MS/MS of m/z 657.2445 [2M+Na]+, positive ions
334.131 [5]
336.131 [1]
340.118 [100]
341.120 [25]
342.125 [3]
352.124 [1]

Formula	C18H15N5O
Instrument	Bruker timsTOF Pro 2
Collision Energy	stepped 20/40/60 eV
Ccs	256.1
